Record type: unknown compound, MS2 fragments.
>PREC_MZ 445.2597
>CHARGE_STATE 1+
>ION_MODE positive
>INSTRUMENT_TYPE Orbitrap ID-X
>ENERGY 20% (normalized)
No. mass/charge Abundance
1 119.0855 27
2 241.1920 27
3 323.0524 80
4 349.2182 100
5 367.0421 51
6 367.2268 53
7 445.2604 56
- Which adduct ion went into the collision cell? [M+H]+
- Write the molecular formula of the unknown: C26H36O6
- Ring/double-bond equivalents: 9
- Pathway, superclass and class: Terpenoids; Steroids
- Structure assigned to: Bufotalin
- Identify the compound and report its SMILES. CC(=O)OC1CC2(O)C3CCC4CC(O)CCC4(C)C3CCC2(C)C1c1ccc(=O)oc1
- Has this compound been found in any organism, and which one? Bufo bufo, Bufo gargarizans and others
